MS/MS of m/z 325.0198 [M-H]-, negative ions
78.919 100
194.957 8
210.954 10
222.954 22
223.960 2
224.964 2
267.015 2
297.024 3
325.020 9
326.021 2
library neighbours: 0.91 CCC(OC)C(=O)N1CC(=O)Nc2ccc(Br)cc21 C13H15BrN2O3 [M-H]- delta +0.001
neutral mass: 326.0266
formula: C13H15BrN2O3
fragments: 222.954 C8H4BrN2O-, 210.954 C7H4BrN2O-, 78.919 Br-
diagnostic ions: 78.919 = bromide
smiles: CCC(OC)C(=O)N1CC(=O)Nc2cc(Br)ccc21
instrument: Bruker timsTOF Pro 2
collision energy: 40 eV
ccs: 165.3
